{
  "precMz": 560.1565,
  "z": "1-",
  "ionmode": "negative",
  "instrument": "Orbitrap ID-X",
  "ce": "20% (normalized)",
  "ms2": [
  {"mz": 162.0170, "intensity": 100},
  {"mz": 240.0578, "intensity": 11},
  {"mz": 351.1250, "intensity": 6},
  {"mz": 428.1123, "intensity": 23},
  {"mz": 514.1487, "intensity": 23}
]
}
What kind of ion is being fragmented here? [M+HCOO]-
If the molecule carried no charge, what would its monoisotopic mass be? 515.1587
Provide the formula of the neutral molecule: C27H25ClF3N3O2
How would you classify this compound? Phenylpropanoids and polyketides / Stilbenes
Top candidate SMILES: N#Cc1cccc(C(Cc2ccc(Cl)cc2)C(C)NC(=O)C(C)(C)Oc2ccc(C(F)(F)F)cn2)c1
